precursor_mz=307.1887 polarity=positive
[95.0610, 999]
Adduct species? [M+H]+. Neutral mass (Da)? 306.1804. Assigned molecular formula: C14H22N6O2. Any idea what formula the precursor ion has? C14H23N6O2+. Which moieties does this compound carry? methoxy; tertiary amine; pyrrolidine; pyrazole. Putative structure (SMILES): CCn1c(C2CC(OC)CN2Cc2ccn(C)n2)n[nH]c1=O. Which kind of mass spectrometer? Bruker timsTOF Pro 2. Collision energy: 60 eV.
